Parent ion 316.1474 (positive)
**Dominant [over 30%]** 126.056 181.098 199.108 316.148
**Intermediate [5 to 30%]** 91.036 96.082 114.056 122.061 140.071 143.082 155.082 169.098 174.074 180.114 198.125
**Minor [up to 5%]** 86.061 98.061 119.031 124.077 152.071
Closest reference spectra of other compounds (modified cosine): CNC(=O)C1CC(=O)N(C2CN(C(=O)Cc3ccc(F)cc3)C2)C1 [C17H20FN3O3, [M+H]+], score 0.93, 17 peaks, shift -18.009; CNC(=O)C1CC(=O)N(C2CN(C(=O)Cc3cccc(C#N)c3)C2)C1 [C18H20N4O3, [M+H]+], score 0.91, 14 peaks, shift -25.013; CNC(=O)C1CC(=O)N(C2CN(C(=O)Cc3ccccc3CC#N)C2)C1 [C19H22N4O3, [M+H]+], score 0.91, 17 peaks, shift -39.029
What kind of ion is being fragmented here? [M+H]+
Neutral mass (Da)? 315.1394
MolecularFormula: C14H19F2N3O3
What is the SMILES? CNC(=O)C1CC(=O)N(C2CN(C(=O)C3CC(F)(F)C3)C2)C1
Which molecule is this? 1-[1-(3,3-difluorocyclobutanecarbonyl)azetidin-3-yl]-N-methyl-5-oxopyrrolidine-3-carboxamide
Which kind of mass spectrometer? Bruker timsTOF Pro 2
CE: stepped 20/40/60 eV
Collision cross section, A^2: 168.8
